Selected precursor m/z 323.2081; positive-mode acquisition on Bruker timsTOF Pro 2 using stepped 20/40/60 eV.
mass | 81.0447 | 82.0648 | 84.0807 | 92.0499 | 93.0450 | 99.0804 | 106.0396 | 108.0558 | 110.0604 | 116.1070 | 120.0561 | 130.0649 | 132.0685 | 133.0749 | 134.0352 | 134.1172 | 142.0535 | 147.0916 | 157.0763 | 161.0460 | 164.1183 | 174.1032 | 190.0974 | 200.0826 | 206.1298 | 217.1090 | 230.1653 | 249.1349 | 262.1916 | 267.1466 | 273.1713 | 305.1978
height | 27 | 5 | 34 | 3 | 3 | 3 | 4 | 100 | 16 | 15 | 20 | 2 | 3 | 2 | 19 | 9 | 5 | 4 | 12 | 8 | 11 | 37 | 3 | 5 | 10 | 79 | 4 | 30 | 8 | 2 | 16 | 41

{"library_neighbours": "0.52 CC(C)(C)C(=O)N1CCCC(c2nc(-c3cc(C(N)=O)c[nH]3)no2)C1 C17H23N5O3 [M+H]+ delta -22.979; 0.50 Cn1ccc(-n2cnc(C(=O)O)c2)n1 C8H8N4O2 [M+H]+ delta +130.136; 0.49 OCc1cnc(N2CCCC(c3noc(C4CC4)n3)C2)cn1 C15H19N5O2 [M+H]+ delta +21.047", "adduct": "[M+H]+", "neutral_mass": "322.2005", "formula": "C16H26N4O3", "precursor_ion": "C16H27N4O3+", "fragments": "305.1978 C16H25N4O2+; 217.1090 C11H13N4O+; 174.1032 C10H12N3+; 108.0558 C5H6N3+; 84.0807 C5H10N+", "smiles": "C(CC(C)(O)CNC(=O)Nc1cc(C#N)cn1C(C)(C)C)OC"}
